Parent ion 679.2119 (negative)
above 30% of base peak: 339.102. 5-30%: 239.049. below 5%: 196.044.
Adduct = [2M-H]-
Formula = C15H20N2O5S
Fragments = 239.049 C10H11N2O3S-
Smiles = CC(C)(CC(=O)O)NC(=O)c1ccc(S(=O)(=O)NC2CC2)cc1
Instrument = Bruker timsTOF Pro 2
Collision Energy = 40 eV
Ccs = 241.0
